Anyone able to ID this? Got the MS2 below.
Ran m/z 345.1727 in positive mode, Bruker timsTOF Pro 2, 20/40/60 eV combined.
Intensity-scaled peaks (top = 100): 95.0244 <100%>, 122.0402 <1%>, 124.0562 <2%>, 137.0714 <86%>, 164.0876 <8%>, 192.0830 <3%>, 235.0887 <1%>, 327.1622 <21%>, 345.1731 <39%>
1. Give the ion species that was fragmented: [M+H]+
2. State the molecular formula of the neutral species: C18H21FN4O2
3. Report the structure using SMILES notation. CC(C)n1cc(C(=O)NC2CCCN(c3ccccc3F)C2=O)cn1
